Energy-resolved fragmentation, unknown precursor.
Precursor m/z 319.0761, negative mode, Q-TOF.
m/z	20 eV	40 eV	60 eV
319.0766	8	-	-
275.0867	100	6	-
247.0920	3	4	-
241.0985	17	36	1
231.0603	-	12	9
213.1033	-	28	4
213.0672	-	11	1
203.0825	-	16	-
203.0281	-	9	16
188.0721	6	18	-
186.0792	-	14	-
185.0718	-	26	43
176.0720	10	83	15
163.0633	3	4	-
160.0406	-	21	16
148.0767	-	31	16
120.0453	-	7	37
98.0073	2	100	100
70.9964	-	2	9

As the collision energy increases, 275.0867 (C14H15N2O2S-) gives way to 98.0073 (C4H4NS-) as the dominant ion.
1. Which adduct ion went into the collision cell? [M-H]-
2. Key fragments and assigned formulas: 275.0867 C14H15N2O2S-; 231.0603 C12H11N2OS-; 203.0281 C10H7N2OS-; 188.0721 C11H10NO2-; 176.0720 C10H10NO2-; 160.0406 C9H6NO2-; 148.0767 C9H10NO-; 120.0453 C7H6NO-
3. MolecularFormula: C15H16N2O4S
4. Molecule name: 5-[2-(4-methyl-1,3-thiazol-2-yl)piperidine-1-carbonyl]furan-3-carboxylic acid
5. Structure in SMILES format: Cc1csc(C2CCCCN2C(=O)c2cc(C(=O)O)co2)n1
